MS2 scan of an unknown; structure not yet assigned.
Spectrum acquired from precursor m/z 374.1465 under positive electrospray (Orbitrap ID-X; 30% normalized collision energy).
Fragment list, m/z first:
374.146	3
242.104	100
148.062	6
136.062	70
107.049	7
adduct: [M+H]+
neutral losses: C5H8O4 (an anhydropentose) to 242.104
formula: C17H19N5O5
rdbe: 11
np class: Carbohydrates; Nucleosides; Purine nucleos(t)ides
smiles: OCC1OC(n2cnc3c(NCc4ccc(O)cc4)ncnc32)C(O)C1O
name: N6-(4-Hydroxybenzyl)-adenosine
reported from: Solanum lycopersicum, Gastrodia elata
